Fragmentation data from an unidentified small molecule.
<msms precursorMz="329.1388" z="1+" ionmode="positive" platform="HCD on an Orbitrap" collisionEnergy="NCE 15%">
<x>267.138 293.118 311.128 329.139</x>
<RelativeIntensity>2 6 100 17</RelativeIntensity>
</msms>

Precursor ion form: [M+H]+. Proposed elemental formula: C19H20O5. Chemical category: Benzenoids / Tetralins. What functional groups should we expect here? ketone, phenol, alcohol, benzene ring. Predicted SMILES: CC1CC(=O)C2=C(CCC3(O)C2C(=O)c2cccc(O)c2C3O)C1. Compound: Panglimycin C.
